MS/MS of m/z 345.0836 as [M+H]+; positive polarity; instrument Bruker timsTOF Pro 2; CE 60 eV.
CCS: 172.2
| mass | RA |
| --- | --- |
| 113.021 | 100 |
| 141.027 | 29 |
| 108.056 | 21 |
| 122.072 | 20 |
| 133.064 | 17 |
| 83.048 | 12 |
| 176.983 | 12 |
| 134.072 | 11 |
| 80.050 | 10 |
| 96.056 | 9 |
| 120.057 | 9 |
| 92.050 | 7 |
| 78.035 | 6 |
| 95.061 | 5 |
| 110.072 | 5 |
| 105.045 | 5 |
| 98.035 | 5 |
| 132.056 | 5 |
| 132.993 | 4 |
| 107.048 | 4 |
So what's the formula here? C13H14F2N4O3S. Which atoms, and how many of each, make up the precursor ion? C13H15F2N4O3S+. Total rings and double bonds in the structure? 8. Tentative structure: O=S(=O)(NCC1CCC(c2ncn[nH]2)O1)c1cccc(F)c1F.
